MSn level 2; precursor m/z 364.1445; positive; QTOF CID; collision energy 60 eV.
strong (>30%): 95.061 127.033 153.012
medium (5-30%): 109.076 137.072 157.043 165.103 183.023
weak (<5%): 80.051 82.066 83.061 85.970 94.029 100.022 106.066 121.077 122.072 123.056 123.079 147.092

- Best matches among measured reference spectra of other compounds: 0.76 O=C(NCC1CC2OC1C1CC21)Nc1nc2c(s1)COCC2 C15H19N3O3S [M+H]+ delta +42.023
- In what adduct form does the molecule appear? [M+H]+
- Which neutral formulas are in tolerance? C16H27ClNO4P (+1.7 ppm), C16H21N5O3S (+2.0 ppm), C23H22ClNO (-4.9 ppm); 85 CHNOPSFCl formulas within 10 ppm
- what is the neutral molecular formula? C16H21N5O3S
- Major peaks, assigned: 165.103 C9H13N2O+, 157.043 C6H9N2OS+, 153.012 C6H5N2OS+, 137.072 C7H9N2O+, 127.033 C5H7N2S+, 109.076 C6H9N2+, 100.022 C4H6NS+, 95.061 C5H7N2+
- Enter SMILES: Cn1cc(C2OCCCC2NC(=O)Nc2nc3c(s2)COCC3)cn1
